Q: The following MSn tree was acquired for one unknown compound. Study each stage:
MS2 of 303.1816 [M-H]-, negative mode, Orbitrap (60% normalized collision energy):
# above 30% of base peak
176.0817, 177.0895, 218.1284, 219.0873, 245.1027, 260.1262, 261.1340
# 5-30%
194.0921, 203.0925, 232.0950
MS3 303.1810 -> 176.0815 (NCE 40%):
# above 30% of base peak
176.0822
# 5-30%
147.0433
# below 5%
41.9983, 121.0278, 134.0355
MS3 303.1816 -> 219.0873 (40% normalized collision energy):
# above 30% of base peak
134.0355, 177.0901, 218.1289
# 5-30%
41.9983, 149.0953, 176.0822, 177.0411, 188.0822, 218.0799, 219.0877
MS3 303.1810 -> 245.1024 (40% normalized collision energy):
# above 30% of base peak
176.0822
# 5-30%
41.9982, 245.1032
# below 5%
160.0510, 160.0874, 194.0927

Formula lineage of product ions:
C16H23N4O2- -(C6H12)-> C10H11N4O2-
1. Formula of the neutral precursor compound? C16H24N4O2
2. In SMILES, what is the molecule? CCCn1c(=O)c2[nH]c(C3CCCC3)nc2n(CCC)c1=O
